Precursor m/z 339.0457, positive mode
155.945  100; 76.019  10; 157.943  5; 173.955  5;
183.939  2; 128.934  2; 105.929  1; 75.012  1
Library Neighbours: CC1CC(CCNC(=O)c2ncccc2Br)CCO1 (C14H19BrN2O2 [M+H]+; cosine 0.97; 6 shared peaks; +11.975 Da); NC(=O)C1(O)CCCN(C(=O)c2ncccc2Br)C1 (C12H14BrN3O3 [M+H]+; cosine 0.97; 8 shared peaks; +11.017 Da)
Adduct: [M+H]+
Formula: C13H15BrN4O2
Fragments: 155.945 C5H3BrN+; 76.019 C5H2N+
Smiles: CN1C(=O)NC2CN(C(=O)c3ncccc3Br)CCC21
Instrument: Bruker timsTOF Pro 2
Collision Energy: 60 eV
Ccs: 158.7
